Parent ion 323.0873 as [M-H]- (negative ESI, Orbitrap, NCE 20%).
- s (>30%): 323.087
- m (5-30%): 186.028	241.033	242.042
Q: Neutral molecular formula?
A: C13H11F3N6O
Q: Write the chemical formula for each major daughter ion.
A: 242.042 C9H5F3N4O-; 186.028 C7H3F3N3-
Q: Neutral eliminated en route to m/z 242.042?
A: C4H5N2
Q: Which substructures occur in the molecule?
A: amide, pyridine, imidazole, trifluoromethyl
Q: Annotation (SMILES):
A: C(NC(=O)Cn1ccnc1)c1nnc2cc(C(F)(F)F)ccn12
